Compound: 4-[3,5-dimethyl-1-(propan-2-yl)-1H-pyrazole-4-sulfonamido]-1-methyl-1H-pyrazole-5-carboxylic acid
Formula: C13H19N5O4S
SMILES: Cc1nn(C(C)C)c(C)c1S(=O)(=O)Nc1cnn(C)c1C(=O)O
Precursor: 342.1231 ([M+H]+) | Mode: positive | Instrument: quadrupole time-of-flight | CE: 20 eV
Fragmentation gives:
strong (>30%): 124.0512 [C5H6N3O+] 201.0700 [C8H13N2O2S+] 342.1238 [C13H20N5O4S+]
medium (5-30%): 159.0231 300.0767 [C10H14N5O4S+] 324.1132 [C13H18N5O3S+]
weak (<5%): 138.1160 [C8H14N2+] 141.0541 186.0827 203.0855 [C8H15N2O2S+] 218.1038 282.0665 [C10H12N5O3S+]
